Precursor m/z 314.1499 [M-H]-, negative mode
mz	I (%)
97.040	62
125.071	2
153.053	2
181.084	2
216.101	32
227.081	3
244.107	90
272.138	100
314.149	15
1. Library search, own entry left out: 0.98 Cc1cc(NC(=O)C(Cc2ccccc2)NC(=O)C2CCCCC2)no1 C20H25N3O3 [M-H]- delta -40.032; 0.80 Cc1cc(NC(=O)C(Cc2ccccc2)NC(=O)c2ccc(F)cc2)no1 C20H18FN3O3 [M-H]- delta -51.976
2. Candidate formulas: C14H25ClF3NO (-1.6 ppm), C10H26FN5OS2 (+2.8 ppm), C11H26ClN3O5 (+3.4 ppm), C17H21N3O3 (-3.5 ppm); 17 CHNOPSFCl formulas within 5 ppm
3. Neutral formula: C17H21N3O3
4. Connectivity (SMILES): Cc1cc(NC(=O)C(Cc2ccccc2)NC(=O)C(C)C)no1
5. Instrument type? Orbitrap ID-X
6. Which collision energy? NCE 15
